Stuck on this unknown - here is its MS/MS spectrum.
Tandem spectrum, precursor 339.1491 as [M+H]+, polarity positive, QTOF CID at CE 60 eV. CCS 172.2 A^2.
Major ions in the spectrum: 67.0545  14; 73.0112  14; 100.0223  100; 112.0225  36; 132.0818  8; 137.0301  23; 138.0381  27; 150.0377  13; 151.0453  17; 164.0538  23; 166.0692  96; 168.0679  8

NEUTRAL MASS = 338.1413
PRECURSOR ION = C15H23N4O3S+
FRAGMENTS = 166.0692 C9H12NS+; 164.0538 C9H10NS+; 138.0381 C7H8NS+; 112.0225 C5H6NS+; 100.0223 C4H6NS+
FORMULA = C15H22N4O3S
RDBE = 7
GROUPS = amide; thiazole
SMILES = CC(=O)NCC(=O)NCC(=O)NC1(c2nc(C)cs2)CCCC1
NAME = 2-acetamido-N-({[1-(4-methyl-1,3-thiazol-2-yl)cyclopentyl]carbamoyl}methyl)acetamide
